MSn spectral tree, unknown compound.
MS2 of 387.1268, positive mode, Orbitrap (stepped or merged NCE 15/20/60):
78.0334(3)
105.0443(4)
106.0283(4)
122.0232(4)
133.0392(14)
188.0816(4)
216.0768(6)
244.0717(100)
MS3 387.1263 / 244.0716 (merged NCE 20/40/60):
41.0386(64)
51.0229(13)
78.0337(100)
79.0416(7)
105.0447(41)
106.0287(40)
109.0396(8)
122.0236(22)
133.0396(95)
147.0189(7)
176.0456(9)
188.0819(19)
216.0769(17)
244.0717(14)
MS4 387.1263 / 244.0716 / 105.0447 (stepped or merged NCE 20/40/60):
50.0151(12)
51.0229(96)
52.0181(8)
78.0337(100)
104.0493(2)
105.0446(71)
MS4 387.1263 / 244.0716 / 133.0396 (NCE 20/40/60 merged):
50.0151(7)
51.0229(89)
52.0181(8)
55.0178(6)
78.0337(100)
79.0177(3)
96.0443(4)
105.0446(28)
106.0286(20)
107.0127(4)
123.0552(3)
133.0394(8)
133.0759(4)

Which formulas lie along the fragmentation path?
C19H17F2N4O3+, minus C7H7F2N gives C12H10N3O3+, minus C6H5NO3 gives C6H5N2+
C19H17F2N4O3+, minus C7H7F2N gives C12H10N3O3+, minus C5H5NO2 gives C7H5N2O+
1. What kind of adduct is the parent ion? [M+H]+
2. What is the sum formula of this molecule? C19H16F2N4O3
3. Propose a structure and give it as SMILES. O=C(Cn1cc(-c2nc(C3CC3)no2)ccc1=O)NCc1ccc(F)cc1F
